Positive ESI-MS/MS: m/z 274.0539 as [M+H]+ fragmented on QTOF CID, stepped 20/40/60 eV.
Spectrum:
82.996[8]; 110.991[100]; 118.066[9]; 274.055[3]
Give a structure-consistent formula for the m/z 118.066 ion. C8H8N+. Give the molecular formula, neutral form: C14H11NO3S. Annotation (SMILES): O=C(O)C1CN(C(=O)c2ccsc2)c2ccccc21.
